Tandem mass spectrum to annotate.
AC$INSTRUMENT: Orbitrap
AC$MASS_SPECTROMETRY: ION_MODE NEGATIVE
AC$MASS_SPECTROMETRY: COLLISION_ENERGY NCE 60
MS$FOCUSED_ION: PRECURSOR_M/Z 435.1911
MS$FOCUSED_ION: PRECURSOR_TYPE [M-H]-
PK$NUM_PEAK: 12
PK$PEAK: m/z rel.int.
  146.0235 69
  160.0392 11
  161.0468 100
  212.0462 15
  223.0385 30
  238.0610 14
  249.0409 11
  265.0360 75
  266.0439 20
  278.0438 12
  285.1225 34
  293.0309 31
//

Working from [M-H]-: M = 435.1911 + 1.0073 = 436.1984 Da.
We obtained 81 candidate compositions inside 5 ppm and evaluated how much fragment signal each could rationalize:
C18H25FN8O4 +0.2 ppm, 85%
C19H29N6O4P -0.9 ppm, 85%
C20H29ClN6O3 -1.4 ppm, 90%
C25H28N2O5 -3.3 ppm, 100%
Top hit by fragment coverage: C25H28N2O5 [-3.3 ppm, RDBE 13]
Fragment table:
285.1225 C16H17N2O3-, loss of C9H10O2
278.0438 C16H8NO4-, loss of C9H19NO
160.0392 C9H6NO2-, loss of C16H21NO3
Fragments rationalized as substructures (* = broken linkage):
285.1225 *c1c(NC(=O)CN2CCC(*)CC2)oc2ccccc2c1=O
160.0392 *Nc1oc2ccccc2c(=O)c1*
Conclusion: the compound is C(=O)(CN1CCC(C)CC1)Nc1oc2ccccc2c(=O)c1-c1ccc(OC)c(OC)c1, formula C25H28N2O5.
